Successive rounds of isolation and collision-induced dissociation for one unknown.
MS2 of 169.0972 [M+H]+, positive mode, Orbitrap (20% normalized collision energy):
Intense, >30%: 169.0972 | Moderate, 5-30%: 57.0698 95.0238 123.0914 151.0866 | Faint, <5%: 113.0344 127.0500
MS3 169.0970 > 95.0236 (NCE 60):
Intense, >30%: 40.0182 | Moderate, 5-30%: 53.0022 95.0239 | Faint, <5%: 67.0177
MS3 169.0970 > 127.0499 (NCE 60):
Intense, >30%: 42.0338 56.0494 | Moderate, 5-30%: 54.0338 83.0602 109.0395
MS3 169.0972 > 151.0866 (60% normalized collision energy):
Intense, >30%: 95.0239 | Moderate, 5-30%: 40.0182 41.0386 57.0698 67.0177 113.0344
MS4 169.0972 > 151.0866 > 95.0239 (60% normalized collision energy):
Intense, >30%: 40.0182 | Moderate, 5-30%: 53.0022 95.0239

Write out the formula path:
C8H13N2O2+ -(C4H10O)-> C4H3N2O+
C8H13N2O2+ -(C3H6)-> C5H7N2O2+
C8H13N2O2+ -(H2O)-> C8H11N2O+ -(C4H8)-> C4H3N2O+
Question: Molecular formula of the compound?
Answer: C8H12N2O2
Question: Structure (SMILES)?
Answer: CC(C)Cn1ccc(C(=O)O)n1
Question: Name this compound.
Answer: 1-ISOBUTYL-1H-PYRAZOLE-3-CARBOXYLIC ACID
